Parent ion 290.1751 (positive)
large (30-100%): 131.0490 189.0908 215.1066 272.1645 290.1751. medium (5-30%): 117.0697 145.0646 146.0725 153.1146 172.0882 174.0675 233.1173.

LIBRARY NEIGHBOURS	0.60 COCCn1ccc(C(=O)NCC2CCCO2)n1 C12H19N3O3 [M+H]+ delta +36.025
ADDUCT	[M+H]+
NEUTRAL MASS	289.1678
FORMULA	C17H23NO3
FRAGMENTS	272.1645 C17H22NO2+, 233.1173 C14H17O3+, 215.1066 C14H15O2+, 189.0908 C12H13O2+, 174.0675 C11H10O2+, 172.0882 C12H12O+, 146.0725 C10H10O+, 131.0490 C9H7O+
RDBE	7
CLASS	Alkaloids and derivatives > Amaryllidaceae alkaloids
NP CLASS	Alkaloids > Tyrosine alkaloids > Amarylidaceae alkaloids
SMILES	COc1ccc2c3c1OC1CC(O)CCC31CCN(C)C2
NAME	Lycoramine
REPORTED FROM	Lycoris sanguinea, Lycoris radiata, Lycoris guangxiensis, among others
INSTRUMENT	Orbitrap ID-X, MSn scans merged into one pseudo-MS2
COLLISION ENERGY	stepped or merged NCE 20/30/40/60
